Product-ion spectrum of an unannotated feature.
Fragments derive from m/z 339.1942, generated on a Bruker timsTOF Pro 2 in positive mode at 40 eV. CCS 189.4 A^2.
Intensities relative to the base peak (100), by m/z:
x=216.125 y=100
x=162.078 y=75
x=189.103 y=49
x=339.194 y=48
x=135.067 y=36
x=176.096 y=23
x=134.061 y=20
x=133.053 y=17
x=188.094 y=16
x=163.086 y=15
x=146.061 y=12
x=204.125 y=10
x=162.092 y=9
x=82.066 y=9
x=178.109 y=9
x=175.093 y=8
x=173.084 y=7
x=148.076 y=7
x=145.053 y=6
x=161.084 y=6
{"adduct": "[M+H]+", "neutral_mass": "338.1855", "formula": "C18H22N6O", "smiles": "COc1ccccc1NC1CCN(c2ccc3nnc(C)n3n2)CC1"}
